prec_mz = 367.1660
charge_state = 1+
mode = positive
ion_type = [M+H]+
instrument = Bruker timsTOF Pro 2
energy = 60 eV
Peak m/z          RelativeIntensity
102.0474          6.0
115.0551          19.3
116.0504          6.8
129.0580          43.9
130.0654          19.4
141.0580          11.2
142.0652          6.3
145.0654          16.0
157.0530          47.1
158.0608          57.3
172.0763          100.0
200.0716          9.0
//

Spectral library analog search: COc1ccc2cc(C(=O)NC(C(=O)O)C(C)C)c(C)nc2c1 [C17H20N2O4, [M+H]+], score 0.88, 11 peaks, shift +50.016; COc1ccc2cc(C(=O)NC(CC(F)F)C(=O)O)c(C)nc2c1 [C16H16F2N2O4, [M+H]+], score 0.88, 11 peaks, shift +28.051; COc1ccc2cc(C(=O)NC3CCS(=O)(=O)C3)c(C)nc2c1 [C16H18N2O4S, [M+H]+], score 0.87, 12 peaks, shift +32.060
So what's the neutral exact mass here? 366.1580
Top-ranked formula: C21H22N2O4
Candidate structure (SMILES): COc1ccc2nc(C)c(C(=O)N(C)c3ccc(OC)c(OC)c3)cc2c1
